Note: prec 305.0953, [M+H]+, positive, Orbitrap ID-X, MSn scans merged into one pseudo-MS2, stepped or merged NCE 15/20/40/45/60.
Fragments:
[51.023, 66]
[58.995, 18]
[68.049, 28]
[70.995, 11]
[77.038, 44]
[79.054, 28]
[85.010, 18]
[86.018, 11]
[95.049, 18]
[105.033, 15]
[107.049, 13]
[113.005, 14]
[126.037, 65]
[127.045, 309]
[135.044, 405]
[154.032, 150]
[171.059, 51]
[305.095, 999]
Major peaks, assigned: 171.059 C7H11N2OS+; 154.032 C7H8NOS+; 135.044 C8H7O2+; 127.045 C6H9NS+; 126.037 C6H8NS+
Assign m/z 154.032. C7H8NOS+
Any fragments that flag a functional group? 135.044 = methylenedioxybenzyl or methoxybenzoyl, 77.038 = phenyl
What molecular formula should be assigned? C15H16N2O3S
Structure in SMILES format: Cc1nc(C)c(CC(=O)NCc2ccc3c(c2)OCO3)s1
